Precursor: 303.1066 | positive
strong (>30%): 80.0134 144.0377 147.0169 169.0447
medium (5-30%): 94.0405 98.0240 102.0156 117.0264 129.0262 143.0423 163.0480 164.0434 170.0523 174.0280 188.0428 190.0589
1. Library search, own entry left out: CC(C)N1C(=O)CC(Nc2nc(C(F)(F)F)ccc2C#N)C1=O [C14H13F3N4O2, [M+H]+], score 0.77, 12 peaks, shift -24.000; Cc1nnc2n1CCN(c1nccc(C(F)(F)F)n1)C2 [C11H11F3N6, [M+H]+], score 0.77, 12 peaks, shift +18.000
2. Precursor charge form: [M+H]+
3. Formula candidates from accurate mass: C12H13F3N4O2 (+0.9 ppm), C15H12F2N4O (+4.7 ppm), C14H20ClFN2S (-8.8 ppm), C8H9F3N10 (+9.8 ppm); 50 CHNOPSFCl formulas within 10 ppm
4. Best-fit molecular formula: C12H13F3N4O2
5. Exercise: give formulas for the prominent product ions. 190.0589 C7H7F3N3+, 170.0523 C7H6F2N3+, 147.0169 C5H2F3N2+, 94.0405 C4H4N3+, 80.0134 C4H2NO+
6. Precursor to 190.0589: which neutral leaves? C5H7NO2
7. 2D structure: CC(C)N1C(=O)CC(Nc2nccc(C(F)(F)F)n2)C1=O
8. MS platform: Bruker timsTOF Pro 2
9. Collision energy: 60 eV
10. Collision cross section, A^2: 166.1
